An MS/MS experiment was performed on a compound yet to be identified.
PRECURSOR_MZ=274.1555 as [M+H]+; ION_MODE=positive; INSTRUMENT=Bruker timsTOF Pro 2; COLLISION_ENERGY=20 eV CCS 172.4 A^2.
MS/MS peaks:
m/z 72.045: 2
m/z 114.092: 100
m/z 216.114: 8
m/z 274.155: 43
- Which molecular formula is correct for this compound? C15H19N3O2
- Substructures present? amide; tertiary amine; nitrile; benzene ring; morpholine
- Propose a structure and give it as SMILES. c1ccc(C#N)cc1CNC(=O)CN1CCOC(C)C1
